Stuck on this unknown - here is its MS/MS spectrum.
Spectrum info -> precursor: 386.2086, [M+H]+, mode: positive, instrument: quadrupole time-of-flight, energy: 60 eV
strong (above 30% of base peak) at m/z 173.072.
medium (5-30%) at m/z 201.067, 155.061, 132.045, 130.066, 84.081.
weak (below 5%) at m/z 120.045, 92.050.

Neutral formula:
C21H27N3O4
Tentative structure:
n1c(CCC(=O)N2CCC(OCC3CCCO3)CC2)[nH]c(=O)c2ccccc12
Common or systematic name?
2-(3-oxo-3-{4-[(oxolan-2-yl)methoxy]piperidin-1-yl}propyl)-3,4-dihydroquinazolin-4-one
